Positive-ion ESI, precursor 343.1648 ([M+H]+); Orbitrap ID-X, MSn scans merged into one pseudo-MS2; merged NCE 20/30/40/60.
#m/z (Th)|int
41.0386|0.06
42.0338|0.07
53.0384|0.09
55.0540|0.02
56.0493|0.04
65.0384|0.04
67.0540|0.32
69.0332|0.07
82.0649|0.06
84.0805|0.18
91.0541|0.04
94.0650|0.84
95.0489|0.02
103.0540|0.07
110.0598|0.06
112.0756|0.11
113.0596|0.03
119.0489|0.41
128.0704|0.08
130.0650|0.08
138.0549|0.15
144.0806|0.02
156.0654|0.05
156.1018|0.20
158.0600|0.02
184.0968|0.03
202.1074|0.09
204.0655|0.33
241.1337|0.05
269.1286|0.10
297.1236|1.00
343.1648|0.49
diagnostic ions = 84.0805 = tetrahydropyridinium (piperidine type)
formula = C19H22N2O4
rdbe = 10
smiles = CCOC(=O)C1CCCN(C(=O)c2cc(-c3ccc(C)cc3)on2)C1
